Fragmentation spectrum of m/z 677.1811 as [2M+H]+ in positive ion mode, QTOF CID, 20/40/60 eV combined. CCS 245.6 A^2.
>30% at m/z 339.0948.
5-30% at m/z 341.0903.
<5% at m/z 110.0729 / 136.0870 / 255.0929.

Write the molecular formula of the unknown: C14H18N4O2S2
Precursor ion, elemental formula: C28H37N8O4S4+
Candidate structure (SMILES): O=S(=O)(c1cccs1)N1CCC(c2nnc3n2CCC3)CC1
